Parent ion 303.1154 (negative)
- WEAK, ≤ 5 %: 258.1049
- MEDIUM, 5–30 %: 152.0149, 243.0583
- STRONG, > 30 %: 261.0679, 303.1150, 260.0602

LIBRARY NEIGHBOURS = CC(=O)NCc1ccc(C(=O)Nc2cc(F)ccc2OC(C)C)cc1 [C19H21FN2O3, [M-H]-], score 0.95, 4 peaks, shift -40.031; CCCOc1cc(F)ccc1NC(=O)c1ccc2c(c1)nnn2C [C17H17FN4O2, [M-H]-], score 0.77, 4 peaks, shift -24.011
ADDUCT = [M-H]-
CANDIDATE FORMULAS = C16H17FN2O3 (+1.2 ppm), C10H18FN6O2P (+4.6 ppm), C15H22ClFO3 (-4.8 ppm), C9H20N8S2 (-8.4 ppm); 45 CHNOPSFCl formulas within 10 ppm
FORMULA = C16H17FN2O3
PRECURSOR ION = C16H16FN2O3-
FRAGMENTS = 261.0679 C13H10FN2O3-, 260.0602 C13H9FN2O3-, 152.0149 C7H3FNO2-
GROUPS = amide; benzene ring; pyridine; aryl fluoride
SMILES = CC(C)Oc1cc(F)ccc1NC(=O)c1ccn(C)c(=O)c1
INSTRUMENT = Bruker timsTOF Pro 2
COLLISION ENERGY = 20 eV
CCS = 172.2
